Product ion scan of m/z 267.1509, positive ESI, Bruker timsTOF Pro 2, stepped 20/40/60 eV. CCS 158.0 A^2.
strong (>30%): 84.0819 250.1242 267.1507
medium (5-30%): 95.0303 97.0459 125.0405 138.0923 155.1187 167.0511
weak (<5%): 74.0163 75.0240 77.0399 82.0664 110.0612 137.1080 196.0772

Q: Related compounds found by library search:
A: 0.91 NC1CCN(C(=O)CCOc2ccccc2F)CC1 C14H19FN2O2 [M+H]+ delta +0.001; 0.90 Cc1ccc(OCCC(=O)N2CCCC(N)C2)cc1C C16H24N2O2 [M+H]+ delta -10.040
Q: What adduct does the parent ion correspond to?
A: [M+H]+
Q: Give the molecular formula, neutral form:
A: C14H19FN2O2
Q: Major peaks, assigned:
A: 250.1242 C14H17FNO2+, 125.0405 C7H6FO+, 97.0459 C6H6F+, 95.0303 C6H4F+, 84.0819 C5H10N+
Q: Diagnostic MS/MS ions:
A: 84.0819 = tetrahydropyridinium (piperidine type)
Q: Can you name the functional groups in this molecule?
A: amide, primary amine, benzene ring, piperidine, aryl fluoride
Q: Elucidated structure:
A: NC1CCCN(C(=O)CCOc2ccccc2F)C1
